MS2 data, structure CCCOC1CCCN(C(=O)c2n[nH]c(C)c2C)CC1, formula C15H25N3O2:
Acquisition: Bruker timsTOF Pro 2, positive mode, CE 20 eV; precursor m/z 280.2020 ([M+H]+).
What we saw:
Intense [30-100%]: [123.0558, 220.1452]
Moderate [5-30%]: [98.0970, 152.0824, 280.2028]
Faint [0-5%]: [140.0827, 166.0988]
Collision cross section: 166.6
